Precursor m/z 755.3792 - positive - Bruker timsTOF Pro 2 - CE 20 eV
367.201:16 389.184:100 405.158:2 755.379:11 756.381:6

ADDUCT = [2M+Na]+
FORMULA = C22H26N2O3
PRECURSOR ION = C44H52N4NaO6+
